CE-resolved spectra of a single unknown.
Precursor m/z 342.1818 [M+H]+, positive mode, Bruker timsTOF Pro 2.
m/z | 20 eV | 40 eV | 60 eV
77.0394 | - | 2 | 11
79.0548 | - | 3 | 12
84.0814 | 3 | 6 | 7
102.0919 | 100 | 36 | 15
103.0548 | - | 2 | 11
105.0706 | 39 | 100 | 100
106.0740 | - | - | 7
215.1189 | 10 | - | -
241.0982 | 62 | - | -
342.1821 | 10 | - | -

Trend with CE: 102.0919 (C5H12NO+) dominant early, 105.0706 (C8H9+) dominant late.
Q: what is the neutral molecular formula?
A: C19H23N3O3
Q: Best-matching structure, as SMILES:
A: Cc1ccc(Cn2cccc(NC(=O)N3CCCC3CO)c2=O)cc1
Q: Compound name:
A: (2R)-2-(hydroxymethyl)-N-{1-[(4-methylphenyl)methyl]-2-oxo-1,2-dihydropyridin-3-yl}pyrrolidine-1-carboxamide
